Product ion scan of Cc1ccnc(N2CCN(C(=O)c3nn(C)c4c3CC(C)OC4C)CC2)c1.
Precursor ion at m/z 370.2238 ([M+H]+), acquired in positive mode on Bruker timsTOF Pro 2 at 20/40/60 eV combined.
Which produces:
m/z;Relative
148.0878;2.5
149.0718;63.8
192.1141;3.9
193.0985;89.6
236.1405;8.2
370.2246;100.0
CCS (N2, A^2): 190.1
